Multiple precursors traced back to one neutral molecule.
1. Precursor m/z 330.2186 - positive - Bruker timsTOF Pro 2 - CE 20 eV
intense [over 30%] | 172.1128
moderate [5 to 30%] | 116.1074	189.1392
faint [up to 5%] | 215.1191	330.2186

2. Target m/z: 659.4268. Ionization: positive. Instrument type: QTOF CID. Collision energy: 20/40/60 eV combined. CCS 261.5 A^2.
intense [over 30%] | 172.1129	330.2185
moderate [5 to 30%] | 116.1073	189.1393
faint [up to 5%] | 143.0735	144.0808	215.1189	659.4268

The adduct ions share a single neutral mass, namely 329.2113 from 330.2186 as [M+H]+, 329.2098 from 659.4268 as [2M+H]+.
1. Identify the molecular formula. C19H27N3O2
2. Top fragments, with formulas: from the [M+H]+ precursor, 215.1191 C13H15N2O+, 189.1392 C12H17N2+, 172.1128 C12H14N+, 116.1074 C6H14NO+
3. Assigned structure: c12cccc(CC)c1[nH]cc2CCNC(=O)NC1CCC(O)CC1
